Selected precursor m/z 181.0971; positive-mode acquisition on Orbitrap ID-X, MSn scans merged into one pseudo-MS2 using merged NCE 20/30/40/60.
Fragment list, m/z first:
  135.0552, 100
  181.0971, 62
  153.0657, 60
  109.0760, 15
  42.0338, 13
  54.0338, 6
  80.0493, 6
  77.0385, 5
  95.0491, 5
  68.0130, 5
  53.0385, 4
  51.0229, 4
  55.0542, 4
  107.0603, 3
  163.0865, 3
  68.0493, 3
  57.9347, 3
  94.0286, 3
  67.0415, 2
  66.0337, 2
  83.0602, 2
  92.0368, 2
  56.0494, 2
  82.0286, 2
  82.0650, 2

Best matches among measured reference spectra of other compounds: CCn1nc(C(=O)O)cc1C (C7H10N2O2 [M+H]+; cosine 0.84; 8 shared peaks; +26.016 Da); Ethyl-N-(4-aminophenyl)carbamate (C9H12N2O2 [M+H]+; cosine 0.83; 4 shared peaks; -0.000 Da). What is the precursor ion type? [M+H]+. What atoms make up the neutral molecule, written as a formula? C9H12N2O2. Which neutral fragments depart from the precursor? C2H4 (ethylene) to 153.0657. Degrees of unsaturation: 5. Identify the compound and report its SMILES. Cn1cc(C(=O)O)c(C2CCC2)n1.
